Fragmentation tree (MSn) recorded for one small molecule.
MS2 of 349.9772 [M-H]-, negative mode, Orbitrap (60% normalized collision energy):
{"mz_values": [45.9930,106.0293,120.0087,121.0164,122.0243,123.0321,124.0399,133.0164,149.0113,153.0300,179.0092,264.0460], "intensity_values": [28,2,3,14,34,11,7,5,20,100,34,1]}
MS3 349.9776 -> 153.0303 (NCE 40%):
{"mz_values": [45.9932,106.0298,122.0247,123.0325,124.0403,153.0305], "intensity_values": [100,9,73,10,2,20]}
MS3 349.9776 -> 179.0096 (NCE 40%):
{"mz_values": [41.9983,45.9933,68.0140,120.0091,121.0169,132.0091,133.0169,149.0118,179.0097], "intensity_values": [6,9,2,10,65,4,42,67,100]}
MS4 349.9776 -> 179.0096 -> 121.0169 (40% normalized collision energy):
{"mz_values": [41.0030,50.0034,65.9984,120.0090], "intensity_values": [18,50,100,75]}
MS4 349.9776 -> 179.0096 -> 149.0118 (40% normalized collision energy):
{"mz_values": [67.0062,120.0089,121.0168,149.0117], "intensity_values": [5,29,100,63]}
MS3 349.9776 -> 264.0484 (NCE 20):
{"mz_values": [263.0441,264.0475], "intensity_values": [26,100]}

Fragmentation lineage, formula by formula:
C13H9BrN3O4- -(C7H4BrNO)-> C6H5N2O3-
C13H9BrN3O4- -(C6H6BrN)-> C7H3N2O4- -(CNO2)-> C6H3NO2-
C13H9BrN3O4- -(C6H6BrN)-> C7H3N2O4- -(NO)-> C7H3NO3-
Formula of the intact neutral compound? C13H10BrN3O4
Any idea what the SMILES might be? O=C(Nc1ccc([N+](=O)[O-])cc1O)Nc1ccccc1Br
